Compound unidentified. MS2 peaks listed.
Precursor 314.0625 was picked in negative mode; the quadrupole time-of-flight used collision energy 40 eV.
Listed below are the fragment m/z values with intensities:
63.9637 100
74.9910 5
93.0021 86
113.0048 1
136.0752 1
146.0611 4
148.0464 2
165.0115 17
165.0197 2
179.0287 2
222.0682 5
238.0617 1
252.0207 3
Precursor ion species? [M-H]-. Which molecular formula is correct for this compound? C14H18ClNO3S. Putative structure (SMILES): CC1C(NC(=O)CCc2ccccc2Cl)CCS1(=O)=O.
